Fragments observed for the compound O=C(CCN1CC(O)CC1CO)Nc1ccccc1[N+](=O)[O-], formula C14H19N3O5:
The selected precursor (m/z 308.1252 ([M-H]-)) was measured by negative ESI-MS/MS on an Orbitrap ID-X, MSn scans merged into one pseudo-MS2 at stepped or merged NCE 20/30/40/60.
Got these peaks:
41.998:2[CNO-] 45.993:43[NO2-] 50.003:3[C3N-] 90.035:3[C6H4N-] 107.038:17[C6H5NO-] 137.035:100[C6H5N2O2-] 308.126:6[C14H18N3O5-]
